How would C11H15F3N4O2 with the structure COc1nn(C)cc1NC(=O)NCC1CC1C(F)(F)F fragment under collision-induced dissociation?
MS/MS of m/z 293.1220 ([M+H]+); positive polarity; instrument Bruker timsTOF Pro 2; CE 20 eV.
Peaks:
96.0560:4 100.0558:2 103.0357:3 120.0623:8 123.0423:4 126.0667:7 128.0823:30 140.0686:36 154.0615:100 273.1163:38 293.1228:43
